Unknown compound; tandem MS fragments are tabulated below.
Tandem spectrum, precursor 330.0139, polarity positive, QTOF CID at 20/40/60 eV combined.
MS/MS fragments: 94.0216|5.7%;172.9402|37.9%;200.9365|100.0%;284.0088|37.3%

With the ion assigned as [M+H]+, the free molecule has mass 330.0139 - 1.0073 = 329.0066.
Elemental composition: C13H13BrFNO3, +1.0 ppm, RDBE 7.
How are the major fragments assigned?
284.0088 C12H12BrFNO+, loss of formic acid (or H2O + CO) (CH2O2)
200.9365 C7H3BrFO+, loss of C6H11NO2
172.9402 C6H3BrF+, loss of C7H11NO3
94.0216 C6H3F+, loss of C7H11BrNO3
So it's O=C(NC1(C(=O)O)CCCC1)c1cc(F)ccc1Br, which fits C13H13BrFNO3.
